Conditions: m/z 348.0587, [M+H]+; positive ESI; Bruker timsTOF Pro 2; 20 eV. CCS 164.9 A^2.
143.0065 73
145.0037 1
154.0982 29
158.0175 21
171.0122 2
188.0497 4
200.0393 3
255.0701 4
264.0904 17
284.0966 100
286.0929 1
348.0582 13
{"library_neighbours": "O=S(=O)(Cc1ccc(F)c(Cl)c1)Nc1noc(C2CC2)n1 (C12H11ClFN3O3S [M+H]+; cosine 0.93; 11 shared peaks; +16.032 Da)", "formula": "C13H15ClFN3O3S", "fragments": "143.0065 C7H5ClF+", "smiles": "CC(C)(C)c1nc(NS(=O)(=O)Cc2ccc(F)c(Cl)c2)no1"}
